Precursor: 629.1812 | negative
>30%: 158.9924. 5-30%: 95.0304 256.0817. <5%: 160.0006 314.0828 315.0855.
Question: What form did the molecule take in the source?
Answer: [2M-H]-
Question: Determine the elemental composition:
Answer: C14H18FNO4S
Question: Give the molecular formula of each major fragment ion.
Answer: 256.0817 C12H15FNO2S-, 158.9924 C6H4FO2S-, 95.0304 C6H4F-
Question: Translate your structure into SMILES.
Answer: O=C(O)CN(C1CCCCC1)S(=O)(=O)c1ccc(F)cc1
Question: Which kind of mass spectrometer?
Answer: Bruker timsTOF Pro 2
Question: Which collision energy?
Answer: 60 eV
Question: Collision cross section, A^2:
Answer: 236.0
